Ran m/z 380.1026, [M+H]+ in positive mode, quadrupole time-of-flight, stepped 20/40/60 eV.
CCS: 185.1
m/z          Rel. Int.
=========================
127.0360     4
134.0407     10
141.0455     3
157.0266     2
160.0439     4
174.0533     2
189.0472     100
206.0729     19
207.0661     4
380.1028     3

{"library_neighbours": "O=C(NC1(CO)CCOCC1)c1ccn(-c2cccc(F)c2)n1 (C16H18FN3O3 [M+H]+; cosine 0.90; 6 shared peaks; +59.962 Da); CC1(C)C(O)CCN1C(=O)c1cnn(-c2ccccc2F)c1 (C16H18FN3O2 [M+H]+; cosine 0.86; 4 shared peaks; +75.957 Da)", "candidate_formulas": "C14H19ClFN3O6 (+1.8 ppm), C18H13F4N3O2 (+2.5 ppm), C12H16ClF2N7O3 (-4.7 ppm), C17H21Cl2F2NO2 (+9.5 ppm); 138 CHNOPSFCl formulas within 10 ppm", "formula": "C18H13F4N3O2", "fragments": "206.0729 C10H9FN3O+", "smiles": "O=C(NC(CO)c1cc(F)c(F)c(F)c1)c1ccn(-c2ccccc2F)n1"}
